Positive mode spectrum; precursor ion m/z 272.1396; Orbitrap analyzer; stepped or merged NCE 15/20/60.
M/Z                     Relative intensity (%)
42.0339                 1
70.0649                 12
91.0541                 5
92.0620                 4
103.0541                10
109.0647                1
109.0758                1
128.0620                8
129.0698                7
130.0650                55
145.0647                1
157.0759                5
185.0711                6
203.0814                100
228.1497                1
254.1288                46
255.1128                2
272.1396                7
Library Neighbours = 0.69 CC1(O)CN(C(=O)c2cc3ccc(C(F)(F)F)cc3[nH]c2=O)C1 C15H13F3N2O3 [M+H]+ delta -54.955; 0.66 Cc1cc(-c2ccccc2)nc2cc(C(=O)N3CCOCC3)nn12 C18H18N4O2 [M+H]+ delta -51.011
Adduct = [M+H]+
Candidate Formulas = C15H17N3O2 (+0.9 ppm), C10H20F3N3S (-2.5 ppm), C7H21N5O4S (+3.3 ppm), C10H18ClN7 (+4.1 ppm); 9 CHNOPSFCl formulas within 5 ppm
Formula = C15H17N3O2
Precursor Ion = C15H18N3O2+
Neutral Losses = H2O (water) to 254.1288
Smiles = Cc1ccc(-c2cc(C(=O)NC3(CO)CC3)[nH]n2)cc1
